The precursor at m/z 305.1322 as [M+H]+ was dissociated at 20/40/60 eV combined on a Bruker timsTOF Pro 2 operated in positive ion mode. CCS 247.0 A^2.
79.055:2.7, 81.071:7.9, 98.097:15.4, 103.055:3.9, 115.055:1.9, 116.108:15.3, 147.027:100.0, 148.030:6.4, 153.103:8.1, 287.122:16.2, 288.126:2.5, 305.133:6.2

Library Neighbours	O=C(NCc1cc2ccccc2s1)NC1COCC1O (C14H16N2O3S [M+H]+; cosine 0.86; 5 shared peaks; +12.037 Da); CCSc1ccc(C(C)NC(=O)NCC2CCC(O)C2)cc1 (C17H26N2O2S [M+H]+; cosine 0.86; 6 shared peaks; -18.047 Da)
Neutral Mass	304.1245
Candidate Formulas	C9H20N8S2 (-1.0 ppm), C16H20N2O2S (+1.2 ppm), C11H15F3N6O (-3.4 ppm), C11H21ClN6S (+4.0 ppm), C13H19ClF2N4 (-5.6 ppm); 42 CHNOPSFCl formulas within 10 ppm
Formula	C16H20N2O2S
Smiles	OC1CCCC1CNC(=O)NCc1cc2ccccc2s1
